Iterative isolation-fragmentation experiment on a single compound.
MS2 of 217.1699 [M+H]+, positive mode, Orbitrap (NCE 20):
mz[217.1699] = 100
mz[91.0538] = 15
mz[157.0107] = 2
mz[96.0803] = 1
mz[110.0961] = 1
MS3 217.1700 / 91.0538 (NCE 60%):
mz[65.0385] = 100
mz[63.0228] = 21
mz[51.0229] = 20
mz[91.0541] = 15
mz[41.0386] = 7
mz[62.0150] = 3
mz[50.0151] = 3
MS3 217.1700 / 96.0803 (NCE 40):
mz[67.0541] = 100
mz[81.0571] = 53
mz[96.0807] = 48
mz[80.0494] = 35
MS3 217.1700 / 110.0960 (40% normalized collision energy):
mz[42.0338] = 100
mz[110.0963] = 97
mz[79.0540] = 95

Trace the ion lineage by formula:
C14H21N2+, minus C7H14N2 gives C7H7+
C14H21N2+, minus C8H11N gives C6H10N+
C14H21N2+, minus C7H9N gives C7H12N+
Which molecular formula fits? C14H20N2
Which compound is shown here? 7-benzyl-2,7-diazaspiro[3.5]nonane
Canonical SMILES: c1ccc(CN2CCC3(CC2)CNC3)cc1
